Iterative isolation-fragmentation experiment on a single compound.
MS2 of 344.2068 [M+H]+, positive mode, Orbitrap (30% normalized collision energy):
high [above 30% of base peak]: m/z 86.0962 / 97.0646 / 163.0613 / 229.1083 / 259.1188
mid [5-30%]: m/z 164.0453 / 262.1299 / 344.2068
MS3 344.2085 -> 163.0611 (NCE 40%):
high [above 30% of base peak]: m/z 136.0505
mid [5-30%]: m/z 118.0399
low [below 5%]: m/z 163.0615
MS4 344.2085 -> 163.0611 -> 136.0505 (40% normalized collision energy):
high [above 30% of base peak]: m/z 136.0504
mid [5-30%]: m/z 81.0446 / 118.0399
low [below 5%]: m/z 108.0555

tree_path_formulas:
C18H26N5O2+ -(C11H19NO)-> C7H7N4O+ -(CHN)-> C6H6N3O+
Determine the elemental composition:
C18H25N5O2
Give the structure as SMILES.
O=C(NCC1(N2CCCCC2)CCOCC1)c1ccc2[nH]cnc2n1
